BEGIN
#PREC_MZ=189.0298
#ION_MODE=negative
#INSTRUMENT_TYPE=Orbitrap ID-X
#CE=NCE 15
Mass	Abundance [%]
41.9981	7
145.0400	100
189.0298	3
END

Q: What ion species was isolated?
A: [M-H]-
Q: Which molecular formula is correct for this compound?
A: C9H6N2O3
Q: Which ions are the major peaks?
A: 145.0400 C8H5N2O-; 41.9981 CNO-
Q: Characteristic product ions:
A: 41.9981 = cyanate
Q: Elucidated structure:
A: O=C(O)c1n[nH]c(=O)c2ccccc12
